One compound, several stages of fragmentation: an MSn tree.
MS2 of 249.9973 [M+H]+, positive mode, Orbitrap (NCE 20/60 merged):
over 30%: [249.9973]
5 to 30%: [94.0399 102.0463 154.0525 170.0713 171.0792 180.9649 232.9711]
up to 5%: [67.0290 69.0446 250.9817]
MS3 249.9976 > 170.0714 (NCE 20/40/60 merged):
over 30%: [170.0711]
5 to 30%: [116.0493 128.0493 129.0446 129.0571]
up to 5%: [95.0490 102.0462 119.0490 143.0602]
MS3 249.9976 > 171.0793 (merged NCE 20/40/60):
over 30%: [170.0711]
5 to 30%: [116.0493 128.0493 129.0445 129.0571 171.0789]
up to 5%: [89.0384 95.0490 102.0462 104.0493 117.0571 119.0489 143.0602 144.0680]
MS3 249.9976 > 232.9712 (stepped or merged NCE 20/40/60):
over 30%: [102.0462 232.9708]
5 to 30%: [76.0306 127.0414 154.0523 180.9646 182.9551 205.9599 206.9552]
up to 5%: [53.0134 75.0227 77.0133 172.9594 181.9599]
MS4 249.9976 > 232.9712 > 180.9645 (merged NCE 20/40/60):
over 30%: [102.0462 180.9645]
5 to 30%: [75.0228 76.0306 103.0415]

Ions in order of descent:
C10H9BrN3+ -(BrH)-> C10H8N3+
C10H9BrN3+ -(Br)-> C10H9N3+
C10H9BrN3+ -(H3N)-> C10H6BrN2+ -(C2N2)-> C8H6Br+
1. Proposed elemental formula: C10H8BrN3
2. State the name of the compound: 4-(4-bromophenyl)pyrimidin-2-amine
3. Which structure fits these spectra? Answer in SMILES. Nc1nccc(-c2ccc(Br)cc2)n1
